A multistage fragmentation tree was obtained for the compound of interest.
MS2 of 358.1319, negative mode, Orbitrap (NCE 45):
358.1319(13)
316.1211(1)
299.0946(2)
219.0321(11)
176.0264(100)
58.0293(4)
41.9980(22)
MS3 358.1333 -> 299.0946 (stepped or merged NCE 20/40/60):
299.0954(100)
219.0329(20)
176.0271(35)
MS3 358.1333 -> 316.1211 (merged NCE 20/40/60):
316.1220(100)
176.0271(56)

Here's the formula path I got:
C19H21ClN3O2- -(C2H5NO)-> C17H16ClN2O-
C19H21ClN3O2- -(C2H2O)-> C17H19ClN3O-
Adduct: [M-H]-
Which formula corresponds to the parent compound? C19H22ClN3O2
Give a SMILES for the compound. CC(=O)NC1CCC(NC(=O)c2cc(-c3ccc(Cl)cc3)c[nH]2)CC1
